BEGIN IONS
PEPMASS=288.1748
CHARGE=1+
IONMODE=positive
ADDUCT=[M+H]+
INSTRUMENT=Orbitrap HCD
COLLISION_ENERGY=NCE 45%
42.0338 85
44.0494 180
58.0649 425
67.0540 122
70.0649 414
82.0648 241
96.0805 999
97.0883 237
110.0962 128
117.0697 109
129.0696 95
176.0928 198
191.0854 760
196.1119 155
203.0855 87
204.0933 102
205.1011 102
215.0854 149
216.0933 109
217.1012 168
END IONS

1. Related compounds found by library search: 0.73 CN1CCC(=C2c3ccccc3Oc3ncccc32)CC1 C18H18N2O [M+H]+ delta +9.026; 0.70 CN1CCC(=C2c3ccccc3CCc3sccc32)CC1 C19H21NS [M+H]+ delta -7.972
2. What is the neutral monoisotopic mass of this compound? 287.1674
3. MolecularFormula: C21H21N
4. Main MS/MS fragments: 191.0854 C15H11+; 96.0805 C6H10N+; 82.0648 C5H8N+; 70.0649 C4H8N+; 58.0649 C3H8N+
5. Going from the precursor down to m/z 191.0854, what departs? C6H11N
6. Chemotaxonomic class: Benzenoids / Dibenzocycloheptenes
7. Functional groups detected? tertiary amine, benzene ring
8. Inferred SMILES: CN1CCC(=C2c3ccccc3C=Cc3ccccc32)CC1
9. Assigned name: Cyproheptadine
